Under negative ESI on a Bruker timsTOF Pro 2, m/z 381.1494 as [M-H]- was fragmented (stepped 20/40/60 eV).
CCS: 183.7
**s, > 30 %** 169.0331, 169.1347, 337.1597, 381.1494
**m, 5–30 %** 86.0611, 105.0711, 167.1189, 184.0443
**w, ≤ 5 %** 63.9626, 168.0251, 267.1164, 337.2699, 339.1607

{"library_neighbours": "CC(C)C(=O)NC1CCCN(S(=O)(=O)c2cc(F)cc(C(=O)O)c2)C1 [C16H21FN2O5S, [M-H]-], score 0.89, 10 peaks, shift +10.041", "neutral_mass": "382.1562", "candidate_formulas": "C18H26N2O5S (+1.1 ppm), C16H28FO7P (+2.6 ppm), C11H23FN8O4S (+5.2 ppm), C15H28Cl2N4O3 (+7.4 ppm), C14H27F4O5P (+9.0 ppm); 105 CHNOPSFCl formulas within 10 ppm", "formula": "C18H26N2O5S", "smiles": "Cc1ccc(S(=O)(=O)N2CCCC(NC(=O)C(C)C)C2)c(C)c1C(=O)O"}
